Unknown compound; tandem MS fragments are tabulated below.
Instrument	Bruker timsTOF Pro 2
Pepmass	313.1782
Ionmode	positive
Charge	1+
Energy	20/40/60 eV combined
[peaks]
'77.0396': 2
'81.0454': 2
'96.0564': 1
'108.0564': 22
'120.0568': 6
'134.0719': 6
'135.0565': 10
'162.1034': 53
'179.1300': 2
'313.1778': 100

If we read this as [M+H]+, the neutral should be 313.1782 - 1.0073 = 312.1709 Da.
Accurate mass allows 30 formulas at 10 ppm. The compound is C16H20N6O (+3.4 ppm, 10 rings plus double bonds).
MS2 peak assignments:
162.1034 C9H12N3+, loss of C7H9N3O
135.0565 C7H7N2O+, loss of C9H14N4
134.0719 C7H8N3+, loss of C9H13N3O
120.0568 C6H6N3+, loss of C10H15N3O
108.0564 C5H6N3+, loss of C11H15N3O
Fragment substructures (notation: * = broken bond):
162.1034 *CC1CCCN1c1cccnn1
135.0565 *C(=O)c1cc(C2CC2)[nH]n1
134.0719 *CCCN(*)c1cccnn1
120.0568 *CCN(*)c1cccnn1
Best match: 5-cyclopropyl-N-{[1-(pyridazin-3-yl)pyrrolidin-2-yl]methyl}-1H-pyrazole-3-carboxamide (C16H20N6O), SMILES O=C(NCC1CCCN1c1cccnn1)c1cc(C2CC2)[nH]n1
